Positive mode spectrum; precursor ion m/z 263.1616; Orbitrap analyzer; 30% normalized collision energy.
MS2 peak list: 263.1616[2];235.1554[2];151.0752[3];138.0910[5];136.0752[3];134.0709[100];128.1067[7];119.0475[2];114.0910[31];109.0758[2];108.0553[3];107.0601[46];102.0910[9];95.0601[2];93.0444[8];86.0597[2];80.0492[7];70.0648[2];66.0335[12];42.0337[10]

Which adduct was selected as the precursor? [M+H]+. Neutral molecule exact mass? 262.1542. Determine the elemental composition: C12H18N6O. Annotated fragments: 134.0709 C7H8N3+; 114.0910 C6H12NO+; 102.0910 C5H12NO+; 66.0335 C4H4N+; 42.0337 C2H4N+. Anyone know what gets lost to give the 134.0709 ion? C5H11N3O. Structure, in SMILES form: CC1COCCN1Cc1cn(-c2cnn(C)c2)nn1.
